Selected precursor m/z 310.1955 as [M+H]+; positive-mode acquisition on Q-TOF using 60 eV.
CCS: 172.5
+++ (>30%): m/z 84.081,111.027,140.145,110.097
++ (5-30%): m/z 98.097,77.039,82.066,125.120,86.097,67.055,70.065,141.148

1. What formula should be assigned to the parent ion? C16H28N3OS+
2. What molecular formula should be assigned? C16H27N3OS
3. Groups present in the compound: tertiary amine, urea, piperidine, thiophene
4. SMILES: c1(CCNC(=O)NC2CCN(CC(C)C)CC2)ccsc1
5. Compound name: 1-[1-(2-methylpropyl)piperidin-4-yl]-3-[2-(thiophen-3-yl)ethyl]urea
